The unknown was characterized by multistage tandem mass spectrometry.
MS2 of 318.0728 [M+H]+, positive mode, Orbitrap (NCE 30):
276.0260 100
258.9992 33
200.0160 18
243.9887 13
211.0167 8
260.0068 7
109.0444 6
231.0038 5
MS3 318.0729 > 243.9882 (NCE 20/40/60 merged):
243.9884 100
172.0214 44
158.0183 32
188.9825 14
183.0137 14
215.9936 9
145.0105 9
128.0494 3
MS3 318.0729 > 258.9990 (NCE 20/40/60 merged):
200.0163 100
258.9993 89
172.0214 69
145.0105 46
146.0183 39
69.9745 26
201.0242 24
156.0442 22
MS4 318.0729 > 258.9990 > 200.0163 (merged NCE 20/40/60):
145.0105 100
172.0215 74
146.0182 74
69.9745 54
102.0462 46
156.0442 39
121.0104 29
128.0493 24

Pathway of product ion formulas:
C15H16N3OS2+ -(C3H10N2)-> C12H6NOS2+
C15H16N3OS2+ -(C3H9N)-> C12H7N2OS2+ -(CHNS)-> C11H6NOS+
1. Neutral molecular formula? C15H15N3OS2
2. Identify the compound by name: 3-amino-2-(isopropylsulfanyl)-6-phenylthieno[2,3-d]pyrimidin-4(3H)-one
3. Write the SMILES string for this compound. CC(C)Sc1nc2sc(-c3ccccc3)cc2c(=O)n1N
